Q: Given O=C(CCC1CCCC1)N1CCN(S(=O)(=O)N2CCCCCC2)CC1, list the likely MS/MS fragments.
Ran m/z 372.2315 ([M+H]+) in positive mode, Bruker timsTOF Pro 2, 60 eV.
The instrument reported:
BIG PEAKS [>30%] at m/z 79.055 [C6H7+],85.076 [C4H9N2+],100.113 [C6H14N+],149.039.
MID-SIZE PEAKS [5-30%] at m/z 77.039 [C6H5+],81.070 [C6H9+],83.061 [C4H7N2+],91.055 [C7H7+].
